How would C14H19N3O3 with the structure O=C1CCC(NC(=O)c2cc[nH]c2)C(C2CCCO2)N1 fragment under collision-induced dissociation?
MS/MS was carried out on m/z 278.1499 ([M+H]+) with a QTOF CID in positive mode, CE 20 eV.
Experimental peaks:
Low abundance (up to 5%) | 168.103
Less abundant (5 to 30%) | 185.129, 260.140, 278.148
Abundant (over 30%) | 94.029
Collision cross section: 165.7
